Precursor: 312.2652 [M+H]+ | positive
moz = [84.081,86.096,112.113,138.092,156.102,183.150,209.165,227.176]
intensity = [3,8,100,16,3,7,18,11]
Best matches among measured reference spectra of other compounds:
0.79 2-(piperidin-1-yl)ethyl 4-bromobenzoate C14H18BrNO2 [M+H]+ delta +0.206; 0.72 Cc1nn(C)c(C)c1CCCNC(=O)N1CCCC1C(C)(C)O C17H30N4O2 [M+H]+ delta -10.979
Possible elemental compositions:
C17H33N3O2 (+2.1 ppm), C10H30FN9O (+7.0 ppm), C15H32F3N3 (+9.9 ppm); 4 CHNOPSFCl formulas within 10 ppm
Chemical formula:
C17H33N3O2
Interpreted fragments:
227.176 C12H23N2O2+, 209.165 C12H21N2O+, 183.150 C10H19N2O+, 138.092 C8H12NO+, 112.113 C7H14N+, 86.096 C5H12N+
What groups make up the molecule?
alcohol, tertiary amine, urea, piperidine, pyrrolidine
Q: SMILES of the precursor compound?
CC(C)(O)C1CCCN1C(=O)NCC(C)(C)N1CCCCC1
Which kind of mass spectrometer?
Bruker timsTOF Pro 2
CE:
40 eV
Collision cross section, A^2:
177.4
